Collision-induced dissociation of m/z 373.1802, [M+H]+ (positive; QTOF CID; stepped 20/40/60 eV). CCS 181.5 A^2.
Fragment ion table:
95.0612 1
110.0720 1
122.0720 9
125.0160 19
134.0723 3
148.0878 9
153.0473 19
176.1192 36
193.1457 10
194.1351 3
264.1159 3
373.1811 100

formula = C20H25ClN4O
groups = amide; aniline nitrogen; benzene ring; piperidine; aryl chloride
smiles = CC(C)(C(=O)NC1CCCN(c2ccc(C)nn2)C1)c1cccc(Cl)c1
